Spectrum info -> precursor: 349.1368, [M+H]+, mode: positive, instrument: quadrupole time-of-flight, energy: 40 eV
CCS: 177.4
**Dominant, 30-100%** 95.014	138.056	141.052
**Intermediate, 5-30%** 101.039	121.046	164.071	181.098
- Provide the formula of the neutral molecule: C18H18F2N2O3
- Functional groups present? amide; benzene ring; piperazine; furan; aryl fluoride
- Give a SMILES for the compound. CC(C(=O)N1CCN(C(=O)c2ccco2)CC1)c1c(F)cccc1F
